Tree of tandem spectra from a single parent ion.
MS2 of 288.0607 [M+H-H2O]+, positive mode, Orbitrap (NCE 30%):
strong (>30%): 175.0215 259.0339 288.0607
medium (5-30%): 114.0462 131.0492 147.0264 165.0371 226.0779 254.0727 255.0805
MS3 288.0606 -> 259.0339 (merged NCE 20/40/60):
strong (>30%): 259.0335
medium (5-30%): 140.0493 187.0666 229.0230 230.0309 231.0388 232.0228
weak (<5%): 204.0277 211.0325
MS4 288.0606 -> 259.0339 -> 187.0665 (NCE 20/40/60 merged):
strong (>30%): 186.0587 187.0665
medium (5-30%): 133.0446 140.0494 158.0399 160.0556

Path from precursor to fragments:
C14H11FN3OS+ -(CH3N)-> C13H8FN2OS+
{"formula": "C14H12FN3O2S", "smiles": "OC(CNc1ncc(F)cn1)c1ccc(-c2ccco2)s1"}
